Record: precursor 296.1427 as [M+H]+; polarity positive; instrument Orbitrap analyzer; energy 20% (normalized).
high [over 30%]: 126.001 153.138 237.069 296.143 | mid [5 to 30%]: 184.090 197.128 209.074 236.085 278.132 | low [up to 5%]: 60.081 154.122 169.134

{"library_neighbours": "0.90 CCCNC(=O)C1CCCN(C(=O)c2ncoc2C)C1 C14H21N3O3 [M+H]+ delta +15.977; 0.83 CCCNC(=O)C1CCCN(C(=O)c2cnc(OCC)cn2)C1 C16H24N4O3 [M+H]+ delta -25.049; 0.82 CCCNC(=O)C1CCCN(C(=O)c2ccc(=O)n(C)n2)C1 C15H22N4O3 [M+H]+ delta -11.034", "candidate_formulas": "C14H21N3O2S (-0.1 ppm), C22H17N (-2.3 ppm), C11H19F2N3O4 (+3.6 ppm), C9H16F3N7O (-4.8 ppm); 10 CHNOPSFCl formulas within 5 ppm", "formula": "C14H21N3O2S", "smiles": "CCCNC(=O)C1CCCN(C(=O)c2csnc2C)C1"}
